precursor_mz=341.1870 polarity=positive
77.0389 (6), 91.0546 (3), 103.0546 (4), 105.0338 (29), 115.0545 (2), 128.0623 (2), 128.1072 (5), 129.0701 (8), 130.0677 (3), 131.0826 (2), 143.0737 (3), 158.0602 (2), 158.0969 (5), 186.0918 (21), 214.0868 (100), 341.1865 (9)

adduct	[M+H]+
formula	C20H24N2O3
fragments	214.0868 C13H12NO2+, 186.0918 C12H12NO+, 158.0969 C11H12N+, 128.1072 C7H14NO+, 105.0338 C7H5O+, 77.0389 C6H5+
smiles	c1nc(CCCC(=O)N2CCOC3CCCC32)oc1-c1ccccc1
instrument	Bruker timsTOF Pro 2
collision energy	stepped 20/40/60 eV
ccs	187.6
